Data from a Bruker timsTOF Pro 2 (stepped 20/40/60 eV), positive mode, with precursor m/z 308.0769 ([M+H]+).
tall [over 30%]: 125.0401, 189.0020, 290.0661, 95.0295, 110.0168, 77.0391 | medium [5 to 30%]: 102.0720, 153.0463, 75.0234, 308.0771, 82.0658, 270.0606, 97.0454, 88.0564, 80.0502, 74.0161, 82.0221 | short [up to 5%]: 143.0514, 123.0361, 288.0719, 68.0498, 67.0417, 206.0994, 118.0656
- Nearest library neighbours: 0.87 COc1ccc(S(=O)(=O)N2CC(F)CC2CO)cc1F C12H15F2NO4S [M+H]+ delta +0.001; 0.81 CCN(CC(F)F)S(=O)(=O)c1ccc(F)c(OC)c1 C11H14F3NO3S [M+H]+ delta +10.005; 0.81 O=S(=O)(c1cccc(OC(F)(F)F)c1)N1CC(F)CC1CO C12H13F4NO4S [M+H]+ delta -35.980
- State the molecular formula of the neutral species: C12H15F2NO4S
- Which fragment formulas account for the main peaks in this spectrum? 290.0661 C12H14F2NO3S+; 189.0020 C7H6FO3S+; 153.0463 C4H11NO3S+; 125.0401 C7H6FO+; 110.0168 C6H3FO+; 102.0720 C5H9FN+; 95.0295 C6H4F+; 77.0391 C6H5+
- Precursor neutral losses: H2O (water) to 290.0661
- Contained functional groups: alcohol, methoxy, sulfonamide, benzene ring, pyrrolidine, aryl fluoride
- Tentative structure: COc1cc(S(=O)(=O)N2CC(F)CC2CO)ccc1F
